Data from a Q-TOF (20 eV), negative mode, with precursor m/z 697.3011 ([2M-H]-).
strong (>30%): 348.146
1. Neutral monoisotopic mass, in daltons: 349.1539
2. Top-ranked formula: C19H19N5O2
3. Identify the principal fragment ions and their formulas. 348.146 C19H18N5O2-
